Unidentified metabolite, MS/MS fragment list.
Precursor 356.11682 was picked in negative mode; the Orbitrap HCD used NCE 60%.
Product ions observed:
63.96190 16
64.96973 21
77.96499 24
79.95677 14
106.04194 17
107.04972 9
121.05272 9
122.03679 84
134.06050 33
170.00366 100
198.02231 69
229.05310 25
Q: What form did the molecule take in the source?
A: [M-H]-
Q: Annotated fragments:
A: 229.05310 C10H13O4S-, 198.02231 C8H8NO3S-, 170.00366 C7H6O3S-, 106.04194 C7H6O-, 79.95677 O3S-, 77.96499 NO2S-, 64.96973 HO2S-, 63.96190 O2S-
Q: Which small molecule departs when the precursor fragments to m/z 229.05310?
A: C6H9NO2
Q: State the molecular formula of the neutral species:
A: C16H23NO6S
Q: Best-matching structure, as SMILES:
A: c1cc(OCCOC)c(C)cc1S(=O)(=O)N1CCCC(C(=O)O)C1
